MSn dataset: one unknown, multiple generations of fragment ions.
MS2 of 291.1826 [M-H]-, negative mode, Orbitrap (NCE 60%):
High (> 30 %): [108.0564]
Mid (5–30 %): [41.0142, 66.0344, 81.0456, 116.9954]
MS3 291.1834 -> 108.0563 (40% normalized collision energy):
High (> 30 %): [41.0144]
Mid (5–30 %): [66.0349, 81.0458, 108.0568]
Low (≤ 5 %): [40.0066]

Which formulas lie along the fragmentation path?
C15H23N4O2- -(C10H17NO2)-> C5H6N3-
Formula	C15H24N4O2
Smiles	c1c(C2CC2)nnn1CC(C)NC(=O)C1(C)CCCOC1
